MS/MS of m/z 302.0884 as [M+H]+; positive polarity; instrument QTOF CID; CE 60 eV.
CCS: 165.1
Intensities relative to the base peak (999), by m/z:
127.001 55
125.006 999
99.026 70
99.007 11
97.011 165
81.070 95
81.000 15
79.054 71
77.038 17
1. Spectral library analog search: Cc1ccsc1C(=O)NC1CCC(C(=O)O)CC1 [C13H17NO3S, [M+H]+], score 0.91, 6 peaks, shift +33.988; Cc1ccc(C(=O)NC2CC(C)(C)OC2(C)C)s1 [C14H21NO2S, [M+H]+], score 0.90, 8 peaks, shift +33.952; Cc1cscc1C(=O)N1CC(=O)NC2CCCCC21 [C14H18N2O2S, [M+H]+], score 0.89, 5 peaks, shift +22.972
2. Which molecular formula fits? C13H19NO3S2
3. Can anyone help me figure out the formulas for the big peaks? 125.006 C6H5OS+; 99.026 C5H7S+; 97.011 C5H5S+; 81.070 C6H9+; 79.054 C6H7+
4. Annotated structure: Cc1ccc(C(=O)NC2CCCC(S(C)(=O)=O)C2)s1
